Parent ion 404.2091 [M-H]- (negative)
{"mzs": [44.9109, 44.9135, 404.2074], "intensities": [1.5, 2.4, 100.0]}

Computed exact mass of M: 405.2165
Possible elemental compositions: C23H27N5O2 (-0.2 ppm), C18H27F4N5O (+3.0 ppm), C20H33F2NO3S (+3.6 ppm); 32 CHNOPSFCl formulas within 5 ppm
Identify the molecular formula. C23H27N5O2
MS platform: Orbitrap ID-X
Which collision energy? NCE 20%
